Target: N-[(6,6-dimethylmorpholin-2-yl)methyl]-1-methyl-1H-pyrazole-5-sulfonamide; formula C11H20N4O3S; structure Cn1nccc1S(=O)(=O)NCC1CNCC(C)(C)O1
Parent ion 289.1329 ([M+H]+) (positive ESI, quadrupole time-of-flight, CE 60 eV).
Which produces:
66.0220=4 (C3H2N2+)
72.0817=4 (C4H10N+)
77.0390=6
79.0547=4 (C6H7+)
81.0454=27 (C4H5N2+)
82.0526=17 (C4H6N2+)
82.0653=7 (C5H8N+)
83.0603=11 (C4H7N2+)
84.0814=12 (C5H10N+)
91.0554=3
94.0658=9 (C6H8N+)
97.0401=100
98.0974=4 (C6H12N+)
101.0175=8 (C3H5N2S+)
108.0810=4 (C7H10N+)
145.0070=50 (C4H5N2O2S+)
